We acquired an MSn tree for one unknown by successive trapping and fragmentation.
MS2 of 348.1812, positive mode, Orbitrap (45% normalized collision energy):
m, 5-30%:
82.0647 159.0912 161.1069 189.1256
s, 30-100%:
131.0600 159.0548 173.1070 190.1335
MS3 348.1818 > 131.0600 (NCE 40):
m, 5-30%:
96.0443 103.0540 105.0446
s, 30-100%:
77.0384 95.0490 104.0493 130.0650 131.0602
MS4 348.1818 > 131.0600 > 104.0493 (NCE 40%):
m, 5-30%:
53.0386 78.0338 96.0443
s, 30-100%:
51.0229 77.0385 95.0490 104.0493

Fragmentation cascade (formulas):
C20H22N5O+ -(C12H15N3O)-> C8H7N2+ -(CHN)-> C7H6N+
1. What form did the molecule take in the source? [M+H]+
2. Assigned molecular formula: C20H21N5O
3. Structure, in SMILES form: O=C(Cc1[nH]nc2ccccc12)N1Cc2ncccc2N2CCCC2C1
